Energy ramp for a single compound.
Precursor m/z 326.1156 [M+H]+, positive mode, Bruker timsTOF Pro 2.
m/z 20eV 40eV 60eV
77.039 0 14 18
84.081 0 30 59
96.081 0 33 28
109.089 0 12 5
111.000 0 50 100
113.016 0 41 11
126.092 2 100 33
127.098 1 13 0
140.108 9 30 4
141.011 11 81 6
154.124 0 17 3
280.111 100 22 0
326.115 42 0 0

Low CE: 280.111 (C15H19ClNO2+) most intense. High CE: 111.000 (C6H4Cl+) most intense.
- Fragment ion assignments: 280.111 C15H19ClNO2+, 154.124 C9H16NO+, 141.011 C7H6ClO+, 140.108 C8H14NO+, 126.092 C7H12NO+, 113.016 C6H6Cl+, 111.000 C6H4Cl+, 109.089 C7H11N+
- Deduce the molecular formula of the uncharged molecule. C16H20ClNO4
- Structural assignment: O=C(O)CCC1CCCN(C(=O)COc2ccc(Cl)cc2)C1
